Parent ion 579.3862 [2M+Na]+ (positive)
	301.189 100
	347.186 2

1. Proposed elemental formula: C16H26N2O2
2. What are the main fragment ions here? 301.189 C16H26N2NaO2+
3. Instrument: Bruker timsTOF Pro 2
4. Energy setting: stepped 20/40/60 eV
5. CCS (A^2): 254.4
